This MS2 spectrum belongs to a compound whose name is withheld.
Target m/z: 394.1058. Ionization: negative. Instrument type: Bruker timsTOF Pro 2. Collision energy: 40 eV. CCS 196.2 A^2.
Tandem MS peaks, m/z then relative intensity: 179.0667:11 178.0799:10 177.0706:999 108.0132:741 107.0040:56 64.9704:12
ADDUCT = [M-H]-
NEUTRAL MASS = 395.1127
PRECURSOR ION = C15H19F3N3O4S-
FRAGMENTS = 177.0706 C6H13N2O2S-, 108.0132 C2H6NO2S-
FORMULA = C15H20F3N3O4S
RDBE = 6
GROUPS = sulfonamide, urea, benzene ring, pyrrolidine, aryl fluoride
SMILES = CCNS(=O)(=O)C1CCN(C(=O)NCc2ccc(OC(F)F)c(F)c2)C1
